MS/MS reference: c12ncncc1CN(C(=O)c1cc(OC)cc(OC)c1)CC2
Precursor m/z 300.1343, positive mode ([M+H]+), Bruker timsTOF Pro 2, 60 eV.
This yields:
{77.0397, 28}
{79.0188, 12}
{92.0267, 17}
{94.0426, 9}
{107.0139, 47}
{107.0611, 21}
{122.0369, 100}
{137.0612, 17}
CCS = 179.8
